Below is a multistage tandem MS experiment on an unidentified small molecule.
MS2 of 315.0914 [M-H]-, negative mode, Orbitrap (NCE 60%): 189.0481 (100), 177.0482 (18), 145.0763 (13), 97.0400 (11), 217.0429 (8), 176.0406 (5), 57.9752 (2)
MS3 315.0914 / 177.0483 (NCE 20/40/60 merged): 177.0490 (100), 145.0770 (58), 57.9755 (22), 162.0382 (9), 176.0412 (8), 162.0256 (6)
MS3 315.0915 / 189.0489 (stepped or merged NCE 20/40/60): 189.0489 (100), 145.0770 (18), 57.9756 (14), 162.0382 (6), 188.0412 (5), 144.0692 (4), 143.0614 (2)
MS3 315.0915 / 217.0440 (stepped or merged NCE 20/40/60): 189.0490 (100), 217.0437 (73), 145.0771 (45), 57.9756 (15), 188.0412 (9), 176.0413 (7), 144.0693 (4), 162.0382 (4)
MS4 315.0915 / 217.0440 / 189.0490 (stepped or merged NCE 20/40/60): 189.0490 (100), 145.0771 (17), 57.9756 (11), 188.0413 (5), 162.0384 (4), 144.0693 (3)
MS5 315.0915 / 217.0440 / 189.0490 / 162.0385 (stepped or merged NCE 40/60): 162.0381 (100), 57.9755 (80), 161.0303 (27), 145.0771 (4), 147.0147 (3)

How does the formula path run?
C15H15N4O2S-, minus C6H6N2O2 gives C9H9N2S-
C15H15N4O2S-, minus C5H6N2O2 gives C10H9N2S-
C15H15N4O2S-, minus C4H6N2O gives C11H9N2OS-, minus CO gives C10H9N2S-, minus CHN gives C9H8NS-
{"formula": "C15H16N4O2S", "smiles": "Cc1cc(NC(=O)CSc2nc3cc(C)c(C)cc3[nH]2)no1"}
